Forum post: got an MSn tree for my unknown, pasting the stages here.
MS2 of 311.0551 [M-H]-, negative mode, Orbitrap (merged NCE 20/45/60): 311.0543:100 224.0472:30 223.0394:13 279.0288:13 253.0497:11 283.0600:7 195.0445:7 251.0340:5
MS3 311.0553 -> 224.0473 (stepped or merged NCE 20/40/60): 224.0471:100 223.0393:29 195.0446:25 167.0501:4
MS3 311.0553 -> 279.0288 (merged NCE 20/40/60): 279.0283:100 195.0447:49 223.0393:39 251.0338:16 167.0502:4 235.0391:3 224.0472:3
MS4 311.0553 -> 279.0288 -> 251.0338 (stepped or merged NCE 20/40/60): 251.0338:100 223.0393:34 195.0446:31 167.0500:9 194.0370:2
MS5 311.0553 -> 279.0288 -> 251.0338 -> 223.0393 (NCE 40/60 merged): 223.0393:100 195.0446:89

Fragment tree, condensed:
C17H11O6- -(C3H3O3)-> C14H8O3-
C17H11O6- -(CH4O)-> C16H7O5- -(CO)-> C15H7O4- -(CO)-> C14H7O3-
Formula: C17H12O6
Np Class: Polyketides; Polycyclic aromatic polyketides
Smiles: COC(=O)c1c(O)cc2c(c1C)C(=O)c1c(O)cccc1C2=O
Name: aloesaponarin I
Main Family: Asphodelaceae
